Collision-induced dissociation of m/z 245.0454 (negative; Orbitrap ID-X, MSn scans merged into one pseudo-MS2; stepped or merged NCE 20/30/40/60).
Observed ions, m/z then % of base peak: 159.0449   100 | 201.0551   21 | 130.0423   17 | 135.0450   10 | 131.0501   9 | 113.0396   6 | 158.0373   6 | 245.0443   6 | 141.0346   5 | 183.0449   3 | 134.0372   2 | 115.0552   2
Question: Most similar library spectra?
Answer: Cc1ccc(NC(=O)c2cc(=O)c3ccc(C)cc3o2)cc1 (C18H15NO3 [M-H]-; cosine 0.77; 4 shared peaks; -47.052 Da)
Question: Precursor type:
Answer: [M-H]-
Question: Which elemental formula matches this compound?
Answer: C13H10O5
Question: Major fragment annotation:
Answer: 201.0551 C12H9O3-; 183.0449 C12H7O2-; 135.0450 C8H7O2-
Question: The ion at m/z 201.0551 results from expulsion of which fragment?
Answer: CO2
Question: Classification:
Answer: Benzenediols
Question: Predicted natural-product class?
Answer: Shikimates and Phenylpropanoids / Styrylpyrones
Question: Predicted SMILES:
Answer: O=c1cc(O)cc(C=Cc2ccc(O)c(O)c2)o1
Question: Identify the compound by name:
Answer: hispidin
